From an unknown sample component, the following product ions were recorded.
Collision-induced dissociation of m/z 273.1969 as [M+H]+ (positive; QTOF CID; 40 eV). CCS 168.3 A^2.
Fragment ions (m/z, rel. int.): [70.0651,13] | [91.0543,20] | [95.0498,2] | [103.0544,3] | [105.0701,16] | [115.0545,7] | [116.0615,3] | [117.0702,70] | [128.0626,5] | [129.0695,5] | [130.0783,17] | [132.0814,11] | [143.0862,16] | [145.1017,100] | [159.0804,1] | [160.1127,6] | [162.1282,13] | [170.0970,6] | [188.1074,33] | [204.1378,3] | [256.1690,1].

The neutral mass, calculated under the [M+H]+ assumption, is 273.1969 - 1.0073 = 272.1896 Da.
With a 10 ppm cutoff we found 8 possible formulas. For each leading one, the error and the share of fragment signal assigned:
C17H24N2O +2.8 ppm, 97%
C7H22F2N8O +4.3 ppm, 26%
C10H21FN8 +8.5 ppm, 63%
Top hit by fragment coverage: C17H24N2O [+2.8 ppm, RDBE 7]
My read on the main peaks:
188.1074 C12H14NO+, loss of C5H11N
145.1017 C11H13+, loss of C6H12N2O
130.0783 C10H10+, loss of C7H15N2O
117.0702 C9H9+, loss of C8H16N2O
91.0543 C7H7+, loss of C10H18N2O; benzyl/tropylium
Here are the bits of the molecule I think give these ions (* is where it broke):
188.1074 *C(=O)N1CCc2ccccc2C1CC
145.1017 *CCc1ccccc1C(*)CC
130.0783 *Cc1ccccc1C(*)CC
117.0702 *c1ccccc1C(*)CC
Identified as N1(C(=O)CC2(N)CCC2)CCc2ccccc2C1CC (molecular formula C17H24N2O).
